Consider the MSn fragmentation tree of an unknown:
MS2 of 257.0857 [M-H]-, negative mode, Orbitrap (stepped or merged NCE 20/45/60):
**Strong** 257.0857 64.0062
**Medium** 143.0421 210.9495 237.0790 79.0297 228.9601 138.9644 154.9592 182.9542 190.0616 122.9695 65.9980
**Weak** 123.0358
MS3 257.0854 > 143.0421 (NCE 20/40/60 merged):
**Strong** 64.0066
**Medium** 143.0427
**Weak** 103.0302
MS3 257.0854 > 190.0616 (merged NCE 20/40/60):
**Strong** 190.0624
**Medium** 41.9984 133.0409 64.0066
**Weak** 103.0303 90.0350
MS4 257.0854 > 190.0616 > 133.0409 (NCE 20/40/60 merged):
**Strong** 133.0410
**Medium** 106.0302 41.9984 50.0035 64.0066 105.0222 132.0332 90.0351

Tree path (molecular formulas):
C10H11F2N4O2- -(CH3F2N)-> C9H8N3O2- -(C2H3NO)-> C7H5N2O-
formula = C10H12F2N4O2
smiles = Cn1c(NCC(C)(F)F)c(C#N)c(=O)n(C)c1=O
